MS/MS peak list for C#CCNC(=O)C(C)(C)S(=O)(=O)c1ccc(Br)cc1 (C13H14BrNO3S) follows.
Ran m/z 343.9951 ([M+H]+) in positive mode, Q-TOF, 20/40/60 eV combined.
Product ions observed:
| m/z | rel. int. |
|---|---|
| 96.004 | 9 |
| 96.082 | 7 |
| 110.061 | 9 |
| 124.077 | 11 |
| 154.950 | 8 |
| 174.922 | 12 |
| 202.917 | 100 |
| 343.996 | 11 |
CCS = 166.4
